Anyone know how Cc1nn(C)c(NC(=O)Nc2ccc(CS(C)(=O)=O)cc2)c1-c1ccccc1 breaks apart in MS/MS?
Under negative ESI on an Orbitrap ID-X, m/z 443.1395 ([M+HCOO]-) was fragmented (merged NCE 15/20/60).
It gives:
| m/z | rel. int. | ion |
|---|---|---|
| 63.9619 | 39 | O2S- |
| 78.9853 | 100 | CH3O2S- |
| 171.0795 | 11 |  |
| 186.1030 | 19 | C11H12N3- |
| 194.9988 | 3 |  |
| 210.0222 | 54 | C9H8NO3S- |
| 397.1338 | 55 | C20H21N4O3S- |
